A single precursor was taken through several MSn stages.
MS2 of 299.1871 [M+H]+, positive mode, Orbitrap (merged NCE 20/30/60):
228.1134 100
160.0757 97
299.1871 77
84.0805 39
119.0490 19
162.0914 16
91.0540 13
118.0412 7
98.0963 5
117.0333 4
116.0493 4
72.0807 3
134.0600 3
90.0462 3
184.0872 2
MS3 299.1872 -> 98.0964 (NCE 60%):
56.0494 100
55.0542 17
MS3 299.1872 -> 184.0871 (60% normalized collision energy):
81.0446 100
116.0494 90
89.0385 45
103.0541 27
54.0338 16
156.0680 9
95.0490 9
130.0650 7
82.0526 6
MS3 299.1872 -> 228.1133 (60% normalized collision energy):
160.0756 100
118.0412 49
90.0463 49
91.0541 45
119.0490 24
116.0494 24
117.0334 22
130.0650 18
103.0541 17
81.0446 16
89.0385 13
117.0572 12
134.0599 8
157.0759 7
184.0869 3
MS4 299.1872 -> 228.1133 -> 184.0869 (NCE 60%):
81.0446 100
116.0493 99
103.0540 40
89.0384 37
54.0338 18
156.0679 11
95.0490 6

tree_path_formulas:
C17H23N4O+ -(C11H11N3O)-> C6H12N+
C17H23N4O+ -(C6H13NO)-> C11H10N3+
C17H23N4O+ -(C4H9N)-> C13H14N3O+ -(C2H4O)-> C11H10N3+
{"formula": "C17H22N4O", "smiles": "O=C(NCCN1CCCC1)c1cccc(Cn2ccnc2)c1"}
